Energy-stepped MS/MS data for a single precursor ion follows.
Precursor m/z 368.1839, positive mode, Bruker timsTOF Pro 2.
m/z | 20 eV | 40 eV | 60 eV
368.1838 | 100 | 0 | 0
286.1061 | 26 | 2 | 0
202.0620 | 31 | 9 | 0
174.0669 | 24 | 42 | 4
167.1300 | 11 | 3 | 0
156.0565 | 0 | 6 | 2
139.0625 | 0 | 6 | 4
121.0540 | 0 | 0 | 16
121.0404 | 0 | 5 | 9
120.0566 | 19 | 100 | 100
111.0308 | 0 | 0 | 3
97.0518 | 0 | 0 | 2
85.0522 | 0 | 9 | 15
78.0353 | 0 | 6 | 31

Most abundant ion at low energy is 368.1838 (C18H22N7O2+); at high energy it is 120.0566 (C6H6N3+).
adduct	[M+H]+
fragments	286.1061 C12H12N7O2+, 202.0620 C10H8N3O2+, 174.0669 C9H8N3O+, 167.1300 C8H15N4+, 120.0566 C6H6N3+, 85.0522 C2H5N4+, 78.0353 C5H4N+
formula	C18H21N7O2
smiles	O=C(CCc1nc(-c2ccccn2)no1)Nc1ncn(C2CCCCC2)n1
